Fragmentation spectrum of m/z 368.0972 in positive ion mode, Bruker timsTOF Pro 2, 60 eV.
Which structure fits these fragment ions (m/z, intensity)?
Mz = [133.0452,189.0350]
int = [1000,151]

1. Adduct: [M+H]+
2. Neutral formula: C17H18FNO5S
3. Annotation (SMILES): O=C(NCC1(O)CCS(=O)(=O)CC1)c1ccc(-c2ccccc2F)o1
